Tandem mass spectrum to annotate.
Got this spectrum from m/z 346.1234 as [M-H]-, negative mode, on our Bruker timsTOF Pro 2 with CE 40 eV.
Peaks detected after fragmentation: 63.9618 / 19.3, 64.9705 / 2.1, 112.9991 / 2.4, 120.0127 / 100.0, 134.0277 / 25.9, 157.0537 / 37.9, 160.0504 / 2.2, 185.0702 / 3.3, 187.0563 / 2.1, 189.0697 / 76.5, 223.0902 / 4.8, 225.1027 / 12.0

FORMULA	C17H21N3O3S
SMILES	c1(CN2CCC(S(=O)(=O)NC3CC3)C2)cc2ccccc2[nH]c1=O
